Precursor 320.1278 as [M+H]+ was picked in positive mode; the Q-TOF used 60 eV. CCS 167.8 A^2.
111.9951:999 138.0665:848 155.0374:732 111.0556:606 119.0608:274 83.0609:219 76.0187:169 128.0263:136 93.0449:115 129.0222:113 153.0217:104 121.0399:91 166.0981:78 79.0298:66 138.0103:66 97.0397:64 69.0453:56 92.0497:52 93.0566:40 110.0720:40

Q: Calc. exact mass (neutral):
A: 319.1200
Q: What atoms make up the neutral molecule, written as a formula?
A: C15H18ClN5O
Q: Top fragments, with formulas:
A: 155.0374 C7H8ClN2+, 138.0665 C6H8N3O+, 111.9951 C5H3ClN+
Q: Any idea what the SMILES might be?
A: CCn1ccnc(N2CCN(c3ccc(Cl)cn3)CC2)c1=O
